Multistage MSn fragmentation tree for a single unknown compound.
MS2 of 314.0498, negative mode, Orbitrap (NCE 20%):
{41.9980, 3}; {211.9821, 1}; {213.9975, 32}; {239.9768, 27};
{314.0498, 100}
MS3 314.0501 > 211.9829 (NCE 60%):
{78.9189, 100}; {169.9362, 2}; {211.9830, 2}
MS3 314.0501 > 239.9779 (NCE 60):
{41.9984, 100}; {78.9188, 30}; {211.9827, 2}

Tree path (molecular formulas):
C12H17BrN3O2- -(C5H10O2)-> C7H7BrN3-
C12H17BrN3O2- -(C4H10O)-> C8H7BrN3O-
By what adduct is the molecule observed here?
[M-H]-
Best-fit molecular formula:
C12H18BrN3O2
Report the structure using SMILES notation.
CC(C)(C)OC(=O)N1CCCC1c1ncc(Br)[nH]1
